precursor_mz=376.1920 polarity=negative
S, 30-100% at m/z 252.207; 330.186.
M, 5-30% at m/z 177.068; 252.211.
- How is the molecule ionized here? [M+HCOO]-
- Monoisotopic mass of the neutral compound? 331.1930
- Which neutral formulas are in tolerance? C23H25NO (+0.6 ppm), C15H29N3O3S (+2.5 ppm), C11H28F2N5O2P (-3.2 ppm), C18H25F4N (+4.5 ppm), C17H30ClNO3 (+7.2 ppm); 23 CHNOPSFCl formulas within 10 ppm
- Proposed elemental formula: C15H29N3O3S
- Major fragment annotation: 330.186 C15H28N3O3S-; 252.207 C14H26N3O-
- Report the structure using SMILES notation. O=C(NCC1CCN(S(C)(=O)=O)C1)C(N)CC1CCCCC1
- State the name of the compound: 2-amino-3-cyclohexyl-N-[(1-methanesulfonylpyrrolidin-3-yl)methyl]propanamide
- Instrument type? Bruker timsTOF Pro 2
- Energy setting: 40 eV
- CCS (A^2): 190.6
